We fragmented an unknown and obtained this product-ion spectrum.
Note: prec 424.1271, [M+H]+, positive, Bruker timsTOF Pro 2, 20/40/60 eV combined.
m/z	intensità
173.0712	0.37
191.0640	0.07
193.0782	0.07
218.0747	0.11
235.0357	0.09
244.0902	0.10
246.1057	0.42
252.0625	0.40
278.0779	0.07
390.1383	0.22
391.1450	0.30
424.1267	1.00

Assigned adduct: [M+H]+. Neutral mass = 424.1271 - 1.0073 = 423.1198 Da.
Within 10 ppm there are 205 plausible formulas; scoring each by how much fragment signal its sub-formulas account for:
C17H24ClF2N3O3S +0.8 ppm, 96%
C16H24F2N3O4PS +1.2 ppm, 96%
C13H23ClFN9S2 +1.9 ppm, 96%
C21H21N5OS2 +2.5 ppm, 97%
Tied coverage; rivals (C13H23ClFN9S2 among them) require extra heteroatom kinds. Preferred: C21H21N5OS2, +2.5 ppm, RDBE 14.
Proposed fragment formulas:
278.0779 C13H16N3S2+, loss of C8H6N2O
252.0625 C11H14N3S2+, loss of C10H8N2O
235.0357 C11H11N2S2+, loss of C10H11N3O
218.0747 C11H12N3S+, loss of C10H10N2OS
173.0712 C10H9N2O+, loss of C11H13N3S2
Which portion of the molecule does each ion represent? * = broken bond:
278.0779 *C(C)Sc1nc(N)c2c3c(sc2n1)CC(C)CC3
252.0625 *Sc1nc(N)c2c3c(sc2n1)CC(C)CC3
235.0357 *Sc1nc(*)c2c3c(sc2n1)CC(C)CC3
218.0747 *c1nc(N)c2c3c(sc2n1)CC(C)CC3
Output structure C1c2sc3nc(SC(C)c4nc5ccccc5c(=O)[nH]4)nc(N)c3c2CCC1C, formula C21H21N5OS2.
